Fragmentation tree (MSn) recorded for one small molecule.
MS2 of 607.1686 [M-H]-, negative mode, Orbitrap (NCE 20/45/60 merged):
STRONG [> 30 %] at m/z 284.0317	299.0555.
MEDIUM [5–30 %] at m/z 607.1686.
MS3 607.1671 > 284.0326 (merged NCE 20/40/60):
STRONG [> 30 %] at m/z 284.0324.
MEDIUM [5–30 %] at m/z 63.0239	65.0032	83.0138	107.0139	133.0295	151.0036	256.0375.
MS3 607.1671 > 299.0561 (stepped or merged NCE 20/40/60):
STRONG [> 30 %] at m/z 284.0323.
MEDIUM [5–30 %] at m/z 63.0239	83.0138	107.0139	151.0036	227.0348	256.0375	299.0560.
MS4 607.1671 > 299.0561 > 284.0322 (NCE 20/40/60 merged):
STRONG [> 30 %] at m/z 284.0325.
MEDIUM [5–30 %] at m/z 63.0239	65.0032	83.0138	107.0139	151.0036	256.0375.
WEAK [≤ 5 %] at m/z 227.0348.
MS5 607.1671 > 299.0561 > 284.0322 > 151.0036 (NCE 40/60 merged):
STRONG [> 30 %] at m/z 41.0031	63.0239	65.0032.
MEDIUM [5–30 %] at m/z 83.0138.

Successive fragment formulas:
C28H31O15- -(C13H23O9)-> C15H8O6-
C28H31O15- -(C12H20O9)-> C16H11O6- -(CH3)-> C15H8O6-
Q: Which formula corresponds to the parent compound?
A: C28H32O15
Q: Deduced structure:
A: COc1ccc(-c2cc(=O)c3c(O)cc(OC4OC(CO)C(O)C(O)C4OC4OC(C)C(O)C(O)C4O)cc3o2)cc1O
Q: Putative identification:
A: Neodiosmin
Q: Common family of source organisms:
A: Rutaceae
